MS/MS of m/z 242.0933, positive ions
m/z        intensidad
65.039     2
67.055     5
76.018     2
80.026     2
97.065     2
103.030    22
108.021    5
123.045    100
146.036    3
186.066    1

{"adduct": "[M+H]+", "neutral_mass": "241.0851", "formula": "C13H11N3O2", "fragments": "123.045 C7H7O2+; 103.030 C6H3N2+; 67.055 C5H7+", "smiles": "CCc1ccc(C(=O)Nc2ccc(C#N)cn2)o1", "instrument": "Bruker timsTOF Pro 2", "collision_energy": "40 eV", "ccs": "157.6"}
